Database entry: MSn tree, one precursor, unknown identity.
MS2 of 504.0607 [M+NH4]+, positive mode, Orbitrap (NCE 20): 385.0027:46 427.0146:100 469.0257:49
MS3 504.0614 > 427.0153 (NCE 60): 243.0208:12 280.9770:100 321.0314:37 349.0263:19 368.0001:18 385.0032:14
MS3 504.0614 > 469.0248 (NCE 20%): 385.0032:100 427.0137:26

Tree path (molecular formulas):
C24H20Cl2NO7+ -(C2H7NO2)-> C22H13Cl2O5+
C24H20Cl2NO7+ -(H5NO)-> C24H15Cl2O6+
Question: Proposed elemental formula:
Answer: C24H16Cl2O7
Question: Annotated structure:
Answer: OC(=O)c1ccccc1C1c2cc(Cl)c(OC(C)=O)cc2Oc2cc(OC(C)=O)c(Cl)cc21
